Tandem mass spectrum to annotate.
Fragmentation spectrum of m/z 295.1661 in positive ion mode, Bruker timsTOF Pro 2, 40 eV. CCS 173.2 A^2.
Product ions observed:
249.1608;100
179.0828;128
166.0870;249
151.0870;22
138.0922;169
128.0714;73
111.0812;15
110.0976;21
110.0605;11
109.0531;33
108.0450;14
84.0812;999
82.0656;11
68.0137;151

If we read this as [M+H]+, the neutral should be 295.1661 - 1.0073 = 294.1588 Da.
My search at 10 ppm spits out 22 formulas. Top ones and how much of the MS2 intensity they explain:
C8H22N8O2S +0.6 ppm, 98%
C15H22N2O4 +2.9 ppm, 100%
C13H19FN6O -5.5 ppm, 90%
C8H19FN8O3 +8.2 ppm, 98%
Record: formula C15H22N2O4; mass accuracy +2.9 ppm; RDBE 6; chosen by fragment support.
Peak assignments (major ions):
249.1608 C14H21N2O2+, loss of formic acid (or H2O + CO) (CH2O2)
179.0828 C9H11N2O2+, loss of C6H12O2
166.0870 C9H12NO2+, loss of C6H11NO2
138.0922 C8H12NO+, loss of C7H11NO3
128.0714 C6H10NO2+, loss of C9H13NO2
84.0812 C5H10N+, loss of C10H13NO4; tetrahydropyridinium (piperidine type)
68.0137 C3H2NO+, loss of C12H21NO3
Result: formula C15H22N2O4, SMILES CCC(CC)c1cc(C(=O)N2CCCCC2C(=O)O)on1
